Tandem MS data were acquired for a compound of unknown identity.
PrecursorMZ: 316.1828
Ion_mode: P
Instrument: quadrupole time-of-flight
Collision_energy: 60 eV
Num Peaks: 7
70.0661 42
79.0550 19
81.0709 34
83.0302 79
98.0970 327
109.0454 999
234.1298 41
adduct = [M+H]+
neutral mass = 315.1747
precursor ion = C18H23FN3O+
fragments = 234.1298 C14H17FNO+; 109.0454 C7H6F+; 98.0970 C6H12N+; 81.0709 C6H9+; 70.0661 C4H8N+
diagnostic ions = 109.0454 = fluorobenzyl
formula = C18H22FN3O
rdbe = 9
groups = amide; benzene ring; piperidine; pyrazole; aryl fluoride
name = 2-(3-fluorophenyl)-1-{2-[(4-methyl-1H-pyrazol-1-yl)methyl]piperidin-1-yl}ethan-1-one
smiles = Cc1cnn(CC2CCCCN2C(=O)Cc2cccc(F)c2)c1
